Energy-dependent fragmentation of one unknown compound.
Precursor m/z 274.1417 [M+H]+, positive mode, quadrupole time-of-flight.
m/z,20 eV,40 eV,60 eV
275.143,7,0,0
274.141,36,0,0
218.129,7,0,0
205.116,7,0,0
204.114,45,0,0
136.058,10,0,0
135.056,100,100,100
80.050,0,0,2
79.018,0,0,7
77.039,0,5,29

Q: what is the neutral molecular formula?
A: C12H15N7O
Q: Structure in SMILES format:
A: O=C(c1cc2n(n1)CCC2)N1CCCC1c1nnn[nH]1
